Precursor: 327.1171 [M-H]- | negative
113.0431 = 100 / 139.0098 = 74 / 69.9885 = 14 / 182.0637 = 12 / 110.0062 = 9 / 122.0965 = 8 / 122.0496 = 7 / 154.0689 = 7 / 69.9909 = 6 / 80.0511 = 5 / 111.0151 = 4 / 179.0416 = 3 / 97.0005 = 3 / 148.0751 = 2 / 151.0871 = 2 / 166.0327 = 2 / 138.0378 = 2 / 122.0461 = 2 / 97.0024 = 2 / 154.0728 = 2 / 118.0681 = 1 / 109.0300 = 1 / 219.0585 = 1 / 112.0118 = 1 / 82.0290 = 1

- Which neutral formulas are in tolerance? C18H20N2O2S (-0.5 ppm), C15H21FN2O3S (-4.0 ppm), C21H16N2O2 (+9.7 ppm); 60 CHNOPSFCl formulas within 10 ppm
- So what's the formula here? C15H21FN2O3S
- Which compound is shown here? 3-(fluoromethyl)-1-[2-methyl-4-(2-methylpropyl)-1,3-thiazole-5-carbonyl]pyrrolidine-3-carboxylic acid
- Tentative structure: O=C(O)C1(CF)CCN(C(=O)c2sc(C)nc2CC(C)C)C1
- Instrument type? Bruker timsTOF Pro 2
- Collision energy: 60 eV
- Collision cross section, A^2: 178.9
